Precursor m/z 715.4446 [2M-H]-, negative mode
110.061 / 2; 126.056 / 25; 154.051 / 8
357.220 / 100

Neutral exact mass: 358.2256. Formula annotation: C21H30N2O3. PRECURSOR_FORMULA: C42H59N4O6-. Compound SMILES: Cc1ccc(CCC2CCN(C(=O)CN3CCCC3C(=O)O)CC2)cc1. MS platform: Bruker timsTOF Pro 2. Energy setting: stepped 20/40/60 eV. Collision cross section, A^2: 271.3.
